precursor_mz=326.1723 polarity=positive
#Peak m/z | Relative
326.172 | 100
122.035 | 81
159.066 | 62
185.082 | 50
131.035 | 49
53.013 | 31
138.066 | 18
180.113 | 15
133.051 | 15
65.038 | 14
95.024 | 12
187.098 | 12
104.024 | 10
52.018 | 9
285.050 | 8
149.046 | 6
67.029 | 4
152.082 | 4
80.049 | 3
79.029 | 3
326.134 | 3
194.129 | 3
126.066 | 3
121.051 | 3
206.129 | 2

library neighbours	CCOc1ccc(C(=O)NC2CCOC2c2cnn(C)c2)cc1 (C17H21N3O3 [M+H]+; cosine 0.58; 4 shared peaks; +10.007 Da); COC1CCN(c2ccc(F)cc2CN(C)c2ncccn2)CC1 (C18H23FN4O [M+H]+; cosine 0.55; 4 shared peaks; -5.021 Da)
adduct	[M+H]+
candidate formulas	C16H19N7O (-0.3 ppm), C18H22F3NO (-1.0 ppm), C15H32ClNS2 (-4.4 ppm), C15H23F4NO2 (-4.5 ppm); 17 CHNOPSFCl formulas within 5 ppm
formula	C16H19N7O
rdbe	11
groups	nitrile, piperidine, pyrimidine
smiles	n1(C)nc(C2CCN(c3nccc(C#N)n3)CC2)n(C2CC2)c1=O
instrument	Orbitrap ID-X, MSn scans merged into one pseudo-MS2
collision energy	stepped or merged NCE 20/30/40/45/60
